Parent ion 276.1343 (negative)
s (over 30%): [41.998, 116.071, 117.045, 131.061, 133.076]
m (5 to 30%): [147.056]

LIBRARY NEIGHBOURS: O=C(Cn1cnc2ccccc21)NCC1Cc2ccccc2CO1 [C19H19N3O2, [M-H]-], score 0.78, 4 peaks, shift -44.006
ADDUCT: [M-H]-
FORMULA: C14H19N3O3
SMILES: O=C(O)CCCCNC(=O)C1CCc2ncncc2C1
INSTRUMENT: Orbitrap ID-X
COLLISION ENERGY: NCE 60
